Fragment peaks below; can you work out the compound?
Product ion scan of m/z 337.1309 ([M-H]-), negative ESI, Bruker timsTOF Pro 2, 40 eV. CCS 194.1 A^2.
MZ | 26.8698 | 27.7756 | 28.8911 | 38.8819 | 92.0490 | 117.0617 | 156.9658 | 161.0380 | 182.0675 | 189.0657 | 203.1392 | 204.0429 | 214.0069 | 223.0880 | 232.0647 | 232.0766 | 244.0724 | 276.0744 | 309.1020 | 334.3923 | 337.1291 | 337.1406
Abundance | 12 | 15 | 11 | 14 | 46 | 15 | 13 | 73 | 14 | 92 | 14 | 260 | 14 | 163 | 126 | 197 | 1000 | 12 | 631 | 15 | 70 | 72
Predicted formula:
C18H18N4O3
Putative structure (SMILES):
CCn1c(=O)[nH]c2cc(C(=O)NCCc3ccncc3)ccc2c1=O
